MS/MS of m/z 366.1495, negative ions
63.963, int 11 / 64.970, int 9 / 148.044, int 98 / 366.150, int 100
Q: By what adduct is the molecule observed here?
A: [M-H]-
Q: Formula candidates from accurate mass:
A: C17H25N3O4S (+0.5 ppm), C14H24ClF2N5O2 (-5.1 ppm), C8H24F3N9S2 (+5.3 ppm); 71 CHNOPSFCl formulas within 10 ppm
Q: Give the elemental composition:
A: C17H25N3O4S
Q: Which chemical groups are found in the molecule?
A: amide, methoxy, sulfonamide, pyridine, piperidine
Q: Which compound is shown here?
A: N-cyclopentyl-1-(6-methoxypyridine-3-carbonyl)piperidine-3-sulfonamide
Q: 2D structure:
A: COc1ccc(C(=O)N2CCCC(S(=O)(=O)NC3CCCC3)C2)cn1
Q: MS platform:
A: Bruker timsTOF Pro 2
Q: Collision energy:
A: 20/40/60 eV combined
Q: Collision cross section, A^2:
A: 186.6
